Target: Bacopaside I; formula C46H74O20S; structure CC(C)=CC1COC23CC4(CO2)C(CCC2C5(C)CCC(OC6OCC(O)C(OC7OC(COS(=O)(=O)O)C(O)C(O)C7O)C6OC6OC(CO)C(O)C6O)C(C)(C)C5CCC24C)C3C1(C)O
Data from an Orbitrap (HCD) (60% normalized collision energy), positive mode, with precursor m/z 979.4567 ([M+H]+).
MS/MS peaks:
**+++, >30%** 67.0539 [C5H7+], 69.0332 [C4H5O+], 73.0281 [C3H5O2+], 81.0695 [C6H9+], 85.0280 [C4H5O2+], 95.0851 [C7H11+], 97.0280 [C5H5O2+], 107.0853 [C8H11+], 115.0385 [C5H7O3+], 119.0849
